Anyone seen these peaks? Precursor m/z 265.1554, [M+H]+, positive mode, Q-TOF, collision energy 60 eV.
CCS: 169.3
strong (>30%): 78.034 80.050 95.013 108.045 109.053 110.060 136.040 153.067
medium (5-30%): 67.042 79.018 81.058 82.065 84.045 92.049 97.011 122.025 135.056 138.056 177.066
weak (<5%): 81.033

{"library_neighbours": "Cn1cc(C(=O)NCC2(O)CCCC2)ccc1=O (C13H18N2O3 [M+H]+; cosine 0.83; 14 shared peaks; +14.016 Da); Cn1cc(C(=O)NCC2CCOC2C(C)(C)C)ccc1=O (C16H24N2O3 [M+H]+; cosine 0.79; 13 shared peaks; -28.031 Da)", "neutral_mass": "264.1474", "formula": "C14H20N2O3", "smiles": "CCC(NC(=O)c1ccc(=O)n(C)c1)C1CCCO1"}
